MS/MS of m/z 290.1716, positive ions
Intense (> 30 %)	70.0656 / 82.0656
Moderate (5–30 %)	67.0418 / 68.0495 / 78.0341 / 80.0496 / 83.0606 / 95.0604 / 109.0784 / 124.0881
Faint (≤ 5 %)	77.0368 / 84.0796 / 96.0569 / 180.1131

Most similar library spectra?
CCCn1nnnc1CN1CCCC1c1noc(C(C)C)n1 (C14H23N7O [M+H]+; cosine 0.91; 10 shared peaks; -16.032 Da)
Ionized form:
[M+H]+
What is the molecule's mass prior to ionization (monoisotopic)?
289.1651
Deduce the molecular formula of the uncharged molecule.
C13H19N7O
Report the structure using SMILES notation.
C1(c2noc(CC)n2)CCCN1Cc1nnnn1C1CC1
Instrument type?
Bruker timsTOF Pro 2
CE:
60 eV
Collision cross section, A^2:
166.1
